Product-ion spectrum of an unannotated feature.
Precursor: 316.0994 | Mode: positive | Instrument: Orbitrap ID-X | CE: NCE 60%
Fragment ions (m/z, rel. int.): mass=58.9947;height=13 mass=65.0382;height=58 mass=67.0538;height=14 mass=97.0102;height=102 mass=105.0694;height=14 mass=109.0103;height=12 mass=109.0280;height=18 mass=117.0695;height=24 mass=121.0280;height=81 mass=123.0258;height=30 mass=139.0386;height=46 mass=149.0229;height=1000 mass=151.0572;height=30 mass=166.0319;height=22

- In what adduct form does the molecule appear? [M+H]+
- Molecular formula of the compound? C17H17NO3S
- Which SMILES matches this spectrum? O=C(c1ccc2c(c1)OCO2)N1CCC(c2cccs2)CC1
